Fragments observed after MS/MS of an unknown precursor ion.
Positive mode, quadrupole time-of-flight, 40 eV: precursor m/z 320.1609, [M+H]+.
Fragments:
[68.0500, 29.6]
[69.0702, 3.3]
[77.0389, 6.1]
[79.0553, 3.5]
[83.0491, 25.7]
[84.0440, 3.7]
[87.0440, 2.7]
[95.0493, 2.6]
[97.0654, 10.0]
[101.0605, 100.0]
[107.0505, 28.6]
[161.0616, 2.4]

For [M+H]+ the neutral molecule weighs 320.1609 - 1.0073 = 319.1536.
30 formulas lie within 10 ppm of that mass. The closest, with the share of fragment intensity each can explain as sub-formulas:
C9H21N9O2S -0.8 ppm, 100%
C16H21N3O4 +1.3 ppm, 100%
C13H22FN3O5 -2.3 ppm, 100%
C12H17N9O2 +9.7 ppm, 100%
Equally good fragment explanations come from C16H21N3O4 and C12H17N9O2. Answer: C16H21N3O4, with +1.3 ppm error and RDBE 8.
The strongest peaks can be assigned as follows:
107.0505 C7H7O+, loss of C9H15N3O3; hydroxybenzyl
101.0605 C5H9O2+, loss of C11H13N3O2
97.0654 C6H9O+, loss of C10H13N3O3
83.0491 C5H7O+, loss of C11H15N3O3
79.0553 C6H7+, loss of C10H15N3O4
77.0389 C6H5+, loss of C10H17N3O4; phenyl
69.0702 C5H9+, loss of C11H13N3O4
Portions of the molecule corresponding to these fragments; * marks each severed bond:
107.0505 *c1ccc(CO)cc1
101.0605 *C1(O)CCCOC1
97.0654 *CC1(*)CCCOC1
83.0491 *C1(*)CCCOC1
Record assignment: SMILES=OCc1ccc(OCc2cn(CC3(O)CCCOC3)nn2)cc1; formula=C16H21N3O4
